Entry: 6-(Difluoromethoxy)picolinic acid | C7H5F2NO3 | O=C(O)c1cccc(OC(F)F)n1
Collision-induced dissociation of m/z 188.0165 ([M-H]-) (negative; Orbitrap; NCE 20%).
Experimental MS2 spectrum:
76.0188:28[C5H2N-] 94.0294:999[C5H4NO-] 122.0244:115[C6H4NO2-] 124.0200:27[C6H3FNO-] 138.0192:40[C6H4NO3-] 144.0262:212[C6H4F2NO-] 188.0161:111[C7H4F2NO3-]
